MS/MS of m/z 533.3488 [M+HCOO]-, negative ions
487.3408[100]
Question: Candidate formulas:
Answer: C30H48O5 (+0.9 ppm), C20H46F2N6O5 (+1.7 ppm), C20H47ClF2N8O (-4.8 ppm); 24 CHNOPSFCl formulas within 5 ppm
Question: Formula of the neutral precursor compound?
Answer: C30H48O5
Question: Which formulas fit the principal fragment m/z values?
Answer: 487.3408 C30H47O5-
Question: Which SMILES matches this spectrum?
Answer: CC1CCC2(C(=O)O)CCC3(C)C(=CCC4C5(C)CC(O)C(O)C(C)(CO)C5CCC43C)C2C1C
Question: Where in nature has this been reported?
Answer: Centella asiatica, Shorea robusta and others
Question: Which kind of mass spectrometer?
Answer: Orbitrap ID-X
Question: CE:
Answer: NCE 20
